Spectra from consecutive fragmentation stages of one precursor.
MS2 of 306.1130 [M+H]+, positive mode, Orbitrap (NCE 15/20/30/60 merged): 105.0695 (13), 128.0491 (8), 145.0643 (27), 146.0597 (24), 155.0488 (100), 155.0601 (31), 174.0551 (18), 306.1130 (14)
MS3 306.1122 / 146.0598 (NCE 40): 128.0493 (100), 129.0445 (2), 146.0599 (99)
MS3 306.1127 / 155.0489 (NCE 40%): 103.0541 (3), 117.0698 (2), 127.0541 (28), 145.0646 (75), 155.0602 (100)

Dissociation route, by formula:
C19H16NO3+, minus C8H9NO2 gives C11H7O+
1. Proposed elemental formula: C19H15NO3
2. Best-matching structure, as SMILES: CC(=O)Nc1ccc(OC(=O)c2cccc3ccccc23)cc1
3. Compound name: 4-(acetylamino)phenyl 1-naphthoate
